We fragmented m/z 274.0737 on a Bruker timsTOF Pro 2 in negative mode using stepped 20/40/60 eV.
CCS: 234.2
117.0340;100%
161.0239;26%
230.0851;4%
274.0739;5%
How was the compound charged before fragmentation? [M-H]-. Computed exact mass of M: 275.0794. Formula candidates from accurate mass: C9H14ClF4N3 (-1.0 ppm), C12H10FN5O2 (-3.2 ppm), C14H13NO5 (+5.8 ppm), C12H15F2NO2S (+6.6 ppm); 29 CHNOPSFCl formulas within 10 ppm. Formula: C14H13NO5. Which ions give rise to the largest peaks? 230.0851 C13H12NO3-; 117.0340 C8H5O-. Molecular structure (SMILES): O=C(O)C1COCCN1C(=O)c1cc2ccccc2o1.
